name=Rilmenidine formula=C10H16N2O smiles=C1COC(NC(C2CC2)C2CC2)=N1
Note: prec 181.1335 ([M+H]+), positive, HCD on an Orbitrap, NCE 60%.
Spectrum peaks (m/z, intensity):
Major	55.054 [C4H7+], 67.054 [C5H7+]
Moderate	41.039 [C3H5+], 53.038 [C4H5+], 65.038 [C5H5+], 91.054 [C7H7+], 93.070 [C7H9+], 95.049, 95.085 [C7H11+]
Minor	44.049 [C2H6N+], 80.062 [C6H8+], 87.055 [C3H7N2O+]
